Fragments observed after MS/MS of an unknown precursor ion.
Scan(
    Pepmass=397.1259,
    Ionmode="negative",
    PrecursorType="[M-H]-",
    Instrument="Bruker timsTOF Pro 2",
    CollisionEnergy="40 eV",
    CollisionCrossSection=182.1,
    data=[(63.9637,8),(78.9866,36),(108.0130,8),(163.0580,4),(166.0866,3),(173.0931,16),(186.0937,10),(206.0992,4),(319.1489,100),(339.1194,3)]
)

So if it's [M-H]-, the molecule itself is 397.1259 + 1.0073 = 398.1332 Da.
Mass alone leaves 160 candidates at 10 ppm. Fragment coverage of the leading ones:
C18H26N2O4S2 -0.6 ppm, 100%
C16H20F2N6O2S -1.2 ppm, 100%
C12H27N6O3PS2 +2.0 ppm, 100%
C15H24F2N2O6S +2.2 ppm, 100%
NOTE: C15H24F2N2O6S and C18H26N2O4S2 tie on coverage -> reporting C15H24F2N2O6S (+2.2 ppm, RDBE 4)
Fragment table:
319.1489 C14H21F2N2O4-, loss of CH2O2S
186.0937 C9H13FNO2-, loss of C6H10FNO4S
173.0931 C7H13N2O3-, loss of C8H10F2O3S
78.9866 CH3O2S-, loss of C14H20F2N2O4
63.9637 O2S-, loss of C15H23F2N2O4
Cleavage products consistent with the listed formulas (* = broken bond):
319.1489 *N(CC(=O)O)CC1CN(C(=O)C2CCC(F)(F)CC2)CCO1
173.0931 *N1CCOC(CN(*)CC(=O)O)C1
78.9866 *S(C)(=O)=O
Everything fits CS(=O)(=O)N(CC(=O)O)CC1CN(C(=O)C2CCC(F)(F)CC2)CCO1, a C15H24F2N2O6S molecule.
